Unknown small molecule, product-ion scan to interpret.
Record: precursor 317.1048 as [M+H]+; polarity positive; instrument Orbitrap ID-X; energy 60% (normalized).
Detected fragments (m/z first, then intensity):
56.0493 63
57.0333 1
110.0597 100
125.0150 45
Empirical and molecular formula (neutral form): C17H17ClN2O2
Elucidated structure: Cc1cc(OC2CN(C(=O)Cc3ccc(Cl)cc3)C2)ccn1
